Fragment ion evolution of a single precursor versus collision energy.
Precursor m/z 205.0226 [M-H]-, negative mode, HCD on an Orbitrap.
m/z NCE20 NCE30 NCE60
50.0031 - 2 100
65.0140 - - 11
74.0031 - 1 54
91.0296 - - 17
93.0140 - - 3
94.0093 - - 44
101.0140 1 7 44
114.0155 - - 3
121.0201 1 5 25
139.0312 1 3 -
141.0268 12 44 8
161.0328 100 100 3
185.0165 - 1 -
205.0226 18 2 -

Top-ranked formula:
C7H5F3N2O2
Structure, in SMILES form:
Nc1ccc(C(F)(F)F)nc1C(=O)O
Substance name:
3-Amino-6-(trifluoromethyl)picolinic acid
